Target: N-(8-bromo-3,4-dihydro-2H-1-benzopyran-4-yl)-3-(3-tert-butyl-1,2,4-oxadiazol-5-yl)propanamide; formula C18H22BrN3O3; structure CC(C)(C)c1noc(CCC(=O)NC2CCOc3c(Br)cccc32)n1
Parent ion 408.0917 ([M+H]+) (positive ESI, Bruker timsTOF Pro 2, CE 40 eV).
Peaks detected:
>30%	132.0574; 210.9758
5-30%	131.0496
<5%	100.0395; 104.0621
